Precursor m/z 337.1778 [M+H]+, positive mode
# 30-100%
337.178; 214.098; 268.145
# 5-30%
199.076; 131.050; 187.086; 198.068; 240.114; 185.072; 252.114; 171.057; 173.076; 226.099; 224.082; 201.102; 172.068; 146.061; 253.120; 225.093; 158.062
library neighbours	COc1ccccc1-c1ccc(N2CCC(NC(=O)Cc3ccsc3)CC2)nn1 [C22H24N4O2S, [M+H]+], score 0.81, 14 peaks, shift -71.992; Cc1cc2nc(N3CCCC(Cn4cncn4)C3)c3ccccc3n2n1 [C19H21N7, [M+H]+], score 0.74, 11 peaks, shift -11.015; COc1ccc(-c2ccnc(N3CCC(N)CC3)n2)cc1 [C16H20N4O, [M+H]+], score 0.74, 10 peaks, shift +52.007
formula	C18H20N6O
precursor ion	C18H21N6O+
fragments	268.145 C16H18N3O+, 240.114 C14H14N3O+, 214.098 C12H12N3O+, 198.068 C11H8N3O+, 187.086 C11H11N2O+
smiles	COc1ccccc1-c1ccc(N2CCC(n3ccnn3)CC2)nn1
instrument	Bruker timsTOF Pro 2
collision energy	20/40/60 eV combined
ccs	179.8
